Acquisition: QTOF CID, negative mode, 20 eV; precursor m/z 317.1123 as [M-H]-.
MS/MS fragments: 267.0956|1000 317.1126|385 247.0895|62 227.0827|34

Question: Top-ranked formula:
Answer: C14H17F3N2O3
Question: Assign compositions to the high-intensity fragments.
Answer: 267.0956 C13H13F2N2O2-
Question: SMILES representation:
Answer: C1CC(CO)(C(F)(F)F)CCN1C(=O)c1c[nH]c(=O)cc1C
